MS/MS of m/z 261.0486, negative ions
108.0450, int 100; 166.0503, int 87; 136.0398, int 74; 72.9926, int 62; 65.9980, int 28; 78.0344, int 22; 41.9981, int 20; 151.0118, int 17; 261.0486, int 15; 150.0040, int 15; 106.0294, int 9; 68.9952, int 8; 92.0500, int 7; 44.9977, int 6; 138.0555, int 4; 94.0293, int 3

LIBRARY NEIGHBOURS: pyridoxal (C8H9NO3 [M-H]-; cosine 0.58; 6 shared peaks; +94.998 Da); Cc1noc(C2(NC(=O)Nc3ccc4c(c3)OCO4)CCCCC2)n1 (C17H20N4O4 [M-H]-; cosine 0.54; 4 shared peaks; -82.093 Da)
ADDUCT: [M-H]-
FORMULA: C10H9F3N2O3
FRAGMENTS: 150.0040 C4HF3N2O-; 108.0450 C6H6NO-; 106.0294 C6H4NO-; 92.0500 C6H6N-; 78.0344 C5H4N-; 68.9952 CF3-; 65.9980 C3NO-; 41.9981 CNO-
DIAGNOSTIC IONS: 41.9981 = cyanate
SMILES: O=C(Nc1cc(C(F)(F)F)no1)C1C2COCC21
INSTRUMENT: Orbitrap ID-X
COLLISION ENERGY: NCE 45%
